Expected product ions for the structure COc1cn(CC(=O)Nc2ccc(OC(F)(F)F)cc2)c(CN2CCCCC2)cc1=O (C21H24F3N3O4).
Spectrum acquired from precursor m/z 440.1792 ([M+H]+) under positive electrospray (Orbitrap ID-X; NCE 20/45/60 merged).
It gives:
55.0540|3
70.0647|5
98.0960|98
110.0596|5
121.0755|3
126.0544|4
147.0912|8
164.1181|4
190.0473|2
206.0746|18
327.0946|3
343.0895|11
440.1789|100
